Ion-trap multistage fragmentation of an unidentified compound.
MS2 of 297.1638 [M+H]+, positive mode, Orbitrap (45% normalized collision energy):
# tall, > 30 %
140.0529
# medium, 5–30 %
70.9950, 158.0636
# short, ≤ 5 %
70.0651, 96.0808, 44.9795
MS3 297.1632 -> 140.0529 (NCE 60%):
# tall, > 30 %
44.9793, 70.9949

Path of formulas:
C15H25N2O2S+ -(C8H15NO2)-> C7H10NS+
formula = C15H24N2O2S
name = 3-(1-{[2-(propan-2-yl)-1,3-thiazol-4-yl]methyl}piperidin-3-yl)propanoic acid
smiles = CC(C)c1nc(CN2CCCC(CCC(=O)O)C2)cs1
